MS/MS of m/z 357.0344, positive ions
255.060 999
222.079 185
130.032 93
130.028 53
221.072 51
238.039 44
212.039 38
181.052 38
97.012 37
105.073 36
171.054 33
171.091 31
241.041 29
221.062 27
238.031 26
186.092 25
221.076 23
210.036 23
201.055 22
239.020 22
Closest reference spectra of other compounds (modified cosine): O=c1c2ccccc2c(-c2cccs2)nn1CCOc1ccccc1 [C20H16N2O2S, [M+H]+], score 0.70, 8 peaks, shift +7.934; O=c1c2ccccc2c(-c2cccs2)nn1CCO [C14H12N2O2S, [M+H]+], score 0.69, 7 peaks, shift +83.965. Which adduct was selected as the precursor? [M+Na]+. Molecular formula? C15H14N2O3S2. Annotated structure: CS(=O)(=O)CCn1nc(-c2cccs2)c2ccccc2c1=O. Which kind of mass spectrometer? Bruker timsTOF Pro 2. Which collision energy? 40 eV. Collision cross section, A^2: 181.7.
